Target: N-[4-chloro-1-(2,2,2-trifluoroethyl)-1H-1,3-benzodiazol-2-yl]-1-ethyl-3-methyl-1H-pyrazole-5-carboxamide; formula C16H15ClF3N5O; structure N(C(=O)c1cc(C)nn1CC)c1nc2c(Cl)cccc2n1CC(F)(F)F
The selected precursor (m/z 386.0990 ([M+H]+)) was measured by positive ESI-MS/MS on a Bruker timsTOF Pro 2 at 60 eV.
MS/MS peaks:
mz:83.0613 int:100 (C4H7N2+), mz:109.0402 int:87 (C5H5N2O+), mz:276.0151 int:84 (C10H6ClF3N3O+), mz:193.0043 int:61, mz:111.0923 int:44 (C6H11N2+), mz:250.0360 int:15 (C9H8ClF3N3+), mz:190.0418 int:12, mz:165.0182 int:11, mz:241.0461 int:10, mz:256.0092 int:8 (C10H5ClF2N3O+), mz:167.0251 int:7, mz:206.0120 int:7 (C9H5ClN3O+), mz:96.0686 int:5, mz:172.0511 int:5 (C9H6N3O+), mz:137.0715 int:5 (C7H9N2O+), mz:207.0196 int:4, mz:130.0404 int:4 (C7H4N3+)
Ion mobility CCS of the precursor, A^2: 186.8
